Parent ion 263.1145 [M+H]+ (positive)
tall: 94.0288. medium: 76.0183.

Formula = C12H14N4O3
Smiles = Cc1noc(C(C)N(C)C(=O)c2ccc(O)cn2)n1
Instrument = Bruker timsTOF Pro 2
Collision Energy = 60 eV
Ccs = 158.0
